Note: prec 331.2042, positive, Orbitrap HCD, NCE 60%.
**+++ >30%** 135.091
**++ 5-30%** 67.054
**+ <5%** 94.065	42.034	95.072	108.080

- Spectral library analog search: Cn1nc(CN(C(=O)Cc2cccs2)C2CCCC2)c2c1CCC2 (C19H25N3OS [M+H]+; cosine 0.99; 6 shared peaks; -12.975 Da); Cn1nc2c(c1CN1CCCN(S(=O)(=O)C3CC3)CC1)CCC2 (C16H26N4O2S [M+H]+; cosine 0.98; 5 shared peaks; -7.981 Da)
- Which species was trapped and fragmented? [M+H]+
- Anyone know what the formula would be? C17H23FN6
- Which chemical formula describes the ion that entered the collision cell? C17H24FN6+
- Anyone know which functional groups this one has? tertiary amine, piperazine, pyrazole, pyrimidine, aryl fluoride
- What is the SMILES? Cc1ncnc(N2CCN(Cc3c4c(nn3C)CCC4)CC2)c1F
